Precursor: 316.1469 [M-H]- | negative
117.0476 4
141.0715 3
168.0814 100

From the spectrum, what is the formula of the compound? C20H19N3O. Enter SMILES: O=C(Nc1ccc(-c2ccccc2)cc1)C1CCn2ccnc2C1. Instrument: Bruker timsTOF Pro 2. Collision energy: 60 eV. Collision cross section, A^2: 196.7.
